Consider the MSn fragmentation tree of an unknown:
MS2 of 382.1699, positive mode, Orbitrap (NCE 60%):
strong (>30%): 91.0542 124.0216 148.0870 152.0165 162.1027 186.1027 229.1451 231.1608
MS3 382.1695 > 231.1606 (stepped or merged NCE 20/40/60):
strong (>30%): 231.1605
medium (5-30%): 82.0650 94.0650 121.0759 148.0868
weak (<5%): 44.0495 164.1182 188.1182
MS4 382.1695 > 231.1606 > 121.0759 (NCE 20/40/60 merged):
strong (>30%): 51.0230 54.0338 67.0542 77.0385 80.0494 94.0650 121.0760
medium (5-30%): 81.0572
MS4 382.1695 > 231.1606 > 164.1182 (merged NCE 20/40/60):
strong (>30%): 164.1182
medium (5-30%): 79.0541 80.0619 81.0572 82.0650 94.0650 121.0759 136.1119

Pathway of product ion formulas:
C20H24N5OS+ -(C7H5NOS)-> C13H19N4+ -(C6H10N2)-> C7H9N2+
C20H24N5OS+ -(C7H5NOS)-> C13H19N4+ -(C4H5N)-> C9H14N3+
Question: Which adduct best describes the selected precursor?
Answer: [M+H]+
Question: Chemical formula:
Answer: C20H23N5OS
Question: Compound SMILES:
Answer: O=C(CSc1ccncc1)N1CC2CN(c3ccc(C4CC4)nn3)CC2C1
